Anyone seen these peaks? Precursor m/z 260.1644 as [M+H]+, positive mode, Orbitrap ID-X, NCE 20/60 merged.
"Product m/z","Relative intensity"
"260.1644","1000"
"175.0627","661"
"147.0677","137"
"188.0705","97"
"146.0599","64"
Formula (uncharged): C16H21NO2. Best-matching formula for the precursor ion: C16H22NO2+. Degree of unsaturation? 7. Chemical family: Organoheterocyclic compounds / Quinolines and derivatives. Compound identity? 2-HEPTYL-3-HYDROXY-4-QUINOLONE. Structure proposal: CCCCCCCc1[nH]c2ccccc2c(=O)c1O. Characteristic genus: Pseudomonas.
